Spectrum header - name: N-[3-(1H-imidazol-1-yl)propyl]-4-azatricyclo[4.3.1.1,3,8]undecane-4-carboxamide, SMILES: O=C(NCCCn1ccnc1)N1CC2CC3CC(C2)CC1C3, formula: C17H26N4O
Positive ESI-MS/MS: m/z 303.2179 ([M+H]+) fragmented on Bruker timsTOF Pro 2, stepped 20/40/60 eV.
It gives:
Major (over 30%): 235.1813	303.2186 | Moderate (5 to 30%): 93.0702	135.1175	150.1284	178.1235 | Minor (up to 5%): 67.0546	79.0544	107.0858
